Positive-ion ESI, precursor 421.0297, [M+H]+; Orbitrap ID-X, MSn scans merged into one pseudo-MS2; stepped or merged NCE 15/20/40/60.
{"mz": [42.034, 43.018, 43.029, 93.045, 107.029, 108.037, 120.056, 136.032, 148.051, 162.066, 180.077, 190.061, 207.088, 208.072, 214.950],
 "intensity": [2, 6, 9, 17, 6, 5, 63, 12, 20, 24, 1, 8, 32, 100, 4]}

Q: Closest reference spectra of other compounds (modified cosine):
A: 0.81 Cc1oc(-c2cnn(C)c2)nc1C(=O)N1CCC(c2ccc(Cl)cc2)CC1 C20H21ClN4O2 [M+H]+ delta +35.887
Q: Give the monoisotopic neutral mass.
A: 420.0233
Q: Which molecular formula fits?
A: C17H14BrFN4O3
Q: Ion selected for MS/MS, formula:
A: C17H15BrFN4O3+
Q: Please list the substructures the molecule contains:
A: amide; benzene ring; pyrazole; aryl fluoride; aryl bromide
Q: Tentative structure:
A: Cc1oc(-c2cnn(C)c2)nc1C(=O)NC1COc2cc(F)c(Br)cc21
